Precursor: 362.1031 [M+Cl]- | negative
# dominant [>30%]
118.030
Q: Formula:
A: C16H17N5O3
Q: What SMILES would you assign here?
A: N#Cc1ccc(OCC(=O)N2CCOC(Cn3ccnn3)C2)cc1
Q: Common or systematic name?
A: 4-(2-oxo-2-{2-[(1H-1,2,3-triazol-1-yl)methyl]morpholin-4-yl}ethoxy)benzonitrile
Q: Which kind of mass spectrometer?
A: Bruker timsTOF Pro 2
Q: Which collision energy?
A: 40 eV
Q: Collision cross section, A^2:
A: 185.5
